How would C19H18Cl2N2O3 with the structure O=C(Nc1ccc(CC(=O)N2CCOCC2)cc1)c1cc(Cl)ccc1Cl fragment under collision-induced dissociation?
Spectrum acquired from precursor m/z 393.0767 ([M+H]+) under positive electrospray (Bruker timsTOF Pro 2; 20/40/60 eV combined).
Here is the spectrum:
88.076 75 C4H10NO+
107.049 16
144.961 15 C6H3Cl2+
172.956 100 C7H3Cl2O+
278.014 21 C14H10Cl2NO+
393.077 53 C19H19Cl2N2O3+
